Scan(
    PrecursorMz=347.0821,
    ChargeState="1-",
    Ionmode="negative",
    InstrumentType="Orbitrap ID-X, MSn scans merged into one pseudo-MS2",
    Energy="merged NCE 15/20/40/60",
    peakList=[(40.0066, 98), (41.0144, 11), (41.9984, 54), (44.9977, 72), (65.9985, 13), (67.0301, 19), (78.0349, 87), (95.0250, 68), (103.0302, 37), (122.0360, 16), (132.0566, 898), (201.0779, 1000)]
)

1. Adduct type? [M+HCOO]-
2. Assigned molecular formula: C14H14N4O2S
3. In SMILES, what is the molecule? O=C(CC1CSc2nccc(=O)n21)NCc1cccnc1
